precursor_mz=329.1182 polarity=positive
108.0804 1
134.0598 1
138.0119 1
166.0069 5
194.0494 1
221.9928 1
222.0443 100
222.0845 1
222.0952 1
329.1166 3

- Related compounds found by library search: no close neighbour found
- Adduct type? [M+H]+
- What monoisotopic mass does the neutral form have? 328.1106
- Anyone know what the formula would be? C15H16N6OS
- Parent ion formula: C15H17N6OS+
- Structural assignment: CCn1nnc2c(SCC(=O)N(C)c3ccccc3)ncnc21
- Instrument: Orbitrap ID-X
- Which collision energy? 20% (normalized)
